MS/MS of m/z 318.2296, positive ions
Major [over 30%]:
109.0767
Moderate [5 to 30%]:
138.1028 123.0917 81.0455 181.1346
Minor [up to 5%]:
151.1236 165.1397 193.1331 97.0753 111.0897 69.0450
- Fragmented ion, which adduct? [M+H]+
- Neutral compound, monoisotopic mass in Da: 317.2216
- Possible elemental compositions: C14H28FN5O2 (-1.2 ppm), C17H27N5O (+2.4 ppm), C17H35NS2 (+3.9 ppm), C16H31NO5 (+6.6 ppm), C14H31N5OS (-8.2 ppm); 8 CHNOPSFCl formulas within 10 ppm
- Write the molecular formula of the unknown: C17H27N5O
- Assign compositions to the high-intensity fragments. 181.1346 C10H17N2O+, 138.1028 C7H12N3+, 123.0917 C7H11N2+, 109.0767 C6H9N2+, 81.0455 C4H5N2+
- So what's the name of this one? [(1-ethyl-1H-imidazol-2-yl)methyl]({[2-(1,3,5-trimethyl-1H-pyrazol-4-yl)oxolan-3-yl]methyl})amine
- Best-matching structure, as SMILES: CCn1ccnc1CNCC1CCOC1c1c(C)nn(C)c1C
- Instrument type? Bruker timsTOF Pro 2
- Which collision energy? 40 eV
- CCS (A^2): 174.0
